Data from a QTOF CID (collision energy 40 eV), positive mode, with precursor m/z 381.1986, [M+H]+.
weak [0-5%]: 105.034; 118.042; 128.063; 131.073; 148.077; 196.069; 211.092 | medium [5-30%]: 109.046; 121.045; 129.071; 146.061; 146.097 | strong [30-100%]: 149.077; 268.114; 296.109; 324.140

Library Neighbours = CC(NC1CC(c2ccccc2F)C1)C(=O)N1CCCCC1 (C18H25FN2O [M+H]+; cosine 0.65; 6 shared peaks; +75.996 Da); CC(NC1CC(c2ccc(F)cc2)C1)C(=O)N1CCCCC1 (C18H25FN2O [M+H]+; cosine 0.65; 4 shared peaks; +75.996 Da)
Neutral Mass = 380.1900
Formula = C23H25FN2O2
Diagnostic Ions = 109.046 = fluorobenzyl
Rdbe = 12
Name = N-cyclopropyl-4-({1-[1-(3-fluorophenyl)cyclobutyl]-N-methylformamido}methyl)benzamide
Smiles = CN(Cc1ccc(C(=O)NC2CC2)cc1)C(=O)C1(c2cccc(F)c2)CCC1
